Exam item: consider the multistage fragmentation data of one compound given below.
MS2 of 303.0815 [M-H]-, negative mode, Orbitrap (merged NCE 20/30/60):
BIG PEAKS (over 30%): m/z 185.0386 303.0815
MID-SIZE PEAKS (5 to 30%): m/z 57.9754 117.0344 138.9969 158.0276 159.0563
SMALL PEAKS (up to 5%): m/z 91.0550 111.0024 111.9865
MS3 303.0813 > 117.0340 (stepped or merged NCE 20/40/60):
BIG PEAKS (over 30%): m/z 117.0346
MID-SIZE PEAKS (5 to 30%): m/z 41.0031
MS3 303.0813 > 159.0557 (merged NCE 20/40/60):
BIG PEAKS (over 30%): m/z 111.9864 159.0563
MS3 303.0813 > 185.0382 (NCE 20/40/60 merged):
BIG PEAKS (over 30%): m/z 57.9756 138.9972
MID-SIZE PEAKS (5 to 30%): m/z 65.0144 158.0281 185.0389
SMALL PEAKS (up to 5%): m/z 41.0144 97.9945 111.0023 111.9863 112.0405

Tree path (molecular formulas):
C15H15N2O3S- -(C7H10N2O2S)-> C8H5O-
C15H15N2O3S- -(C8H6O)-> C7H9N2O2S-
Best-fit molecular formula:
C15H16N2O3S
Best-matching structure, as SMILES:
CCOC(=O)Cc1csc(NC(=O)Cc2ccccc2)n1
